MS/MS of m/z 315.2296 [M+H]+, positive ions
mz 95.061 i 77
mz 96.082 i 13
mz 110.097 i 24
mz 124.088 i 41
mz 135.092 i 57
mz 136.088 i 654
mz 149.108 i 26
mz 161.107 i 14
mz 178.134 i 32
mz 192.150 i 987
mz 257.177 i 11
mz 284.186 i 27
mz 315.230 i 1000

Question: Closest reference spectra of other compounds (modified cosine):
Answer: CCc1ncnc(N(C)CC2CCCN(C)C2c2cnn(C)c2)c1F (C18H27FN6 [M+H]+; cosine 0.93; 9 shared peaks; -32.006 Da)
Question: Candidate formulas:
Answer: C19H29F3 (+0.6 ppm), C17H26N6 (+1.4 ppm), C16H30N2O4 (+5.6 ppm), C14H30N6S (-9.4 ppm); 10 CHNOPSFCl formulas within 10 ppm
Question: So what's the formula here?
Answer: C17H26N6
Question: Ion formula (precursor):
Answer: C17H27N6+
Question: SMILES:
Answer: Cc1cc(N(C)CC2CCCN(C)C2c2cnn(C)c2)ncn1
Question: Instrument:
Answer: Bruker timsTOF Pro 2
Question: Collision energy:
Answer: 20 eV
Question: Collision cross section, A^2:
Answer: 175.3
